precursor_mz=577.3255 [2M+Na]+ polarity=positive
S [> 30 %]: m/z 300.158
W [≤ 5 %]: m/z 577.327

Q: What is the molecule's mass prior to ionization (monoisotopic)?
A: 277.1678
Q: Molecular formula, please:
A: C16H23NO3
Q: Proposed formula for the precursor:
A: C32H46N2NaO6+
Q: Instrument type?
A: Bruker timsTOF Pro 2
Q: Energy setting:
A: 20 eV
Q: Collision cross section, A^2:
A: 241.3
